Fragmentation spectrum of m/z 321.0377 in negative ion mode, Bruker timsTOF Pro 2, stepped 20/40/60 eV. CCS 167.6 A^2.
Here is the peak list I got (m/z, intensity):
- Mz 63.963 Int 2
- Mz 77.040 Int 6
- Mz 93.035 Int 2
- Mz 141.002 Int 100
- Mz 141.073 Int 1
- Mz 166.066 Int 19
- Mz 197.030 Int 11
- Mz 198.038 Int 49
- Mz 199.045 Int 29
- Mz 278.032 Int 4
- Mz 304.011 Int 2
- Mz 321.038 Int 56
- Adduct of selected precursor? [M-H]-
- What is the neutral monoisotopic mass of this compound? 322.0446
- Elemental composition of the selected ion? C14H13N2O3S2-
- Annotate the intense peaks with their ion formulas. 278.032 C13H12NO2S2-, 198.038 C12H8NS-, 141.002 C6H5O2S-, 77.040 C6H5-
- State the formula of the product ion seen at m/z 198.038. C12H8NS-
- Losses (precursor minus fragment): CHNO (isocyanic acid) to 278.032
- So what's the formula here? C14H14N2O3S2
- RDB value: 9
- Predicted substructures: amide; aniline nitrogen; sulfonamide; thioether; benzene ring
- Structural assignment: NC(=O)CSc1ccccc1NS(=O)(=O)c1ccccc1
